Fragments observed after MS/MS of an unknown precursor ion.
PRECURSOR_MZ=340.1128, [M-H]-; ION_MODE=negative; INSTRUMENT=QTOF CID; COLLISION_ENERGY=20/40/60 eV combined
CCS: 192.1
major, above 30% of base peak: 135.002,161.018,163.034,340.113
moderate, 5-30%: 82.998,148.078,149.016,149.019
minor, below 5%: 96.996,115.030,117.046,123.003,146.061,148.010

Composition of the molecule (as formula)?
C18H19N3O2S
Predicted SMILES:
COCc1cccc(CNC(=O)Cn2ccc(-c3ccsc3)n2)c1
